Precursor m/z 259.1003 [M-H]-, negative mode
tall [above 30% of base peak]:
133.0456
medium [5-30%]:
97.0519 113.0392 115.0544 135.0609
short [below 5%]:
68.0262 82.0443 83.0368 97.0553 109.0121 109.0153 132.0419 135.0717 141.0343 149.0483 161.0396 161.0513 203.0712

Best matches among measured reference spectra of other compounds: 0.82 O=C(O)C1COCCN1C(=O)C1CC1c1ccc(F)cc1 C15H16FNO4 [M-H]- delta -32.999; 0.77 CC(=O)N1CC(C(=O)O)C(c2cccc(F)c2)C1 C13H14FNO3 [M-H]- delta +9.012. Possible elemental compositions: C13H13FN4O (+0.9 ppm), C16H12N4 (+5.3 ppm), C12H18ClFN2O (-6.1 ppm), C13H16N4S (-7.7 ppm); 19 CHNOPSFCl formulas within 10 ppm. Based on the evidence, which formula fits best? C13H13FN4O. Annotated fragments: 135.0609 C9H8F-; 133.0456 C9H6F-; 115.0544 C9H7-; 113.0392 C9H5-; 97.0519 C3H5N4-. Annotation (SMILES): Cn1cnnc1NC(=O)C1CC1c1ccc(F)cc1. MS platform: Bruker timsTOF Pro 2. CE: 60 eV. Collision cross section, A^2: 164.6.
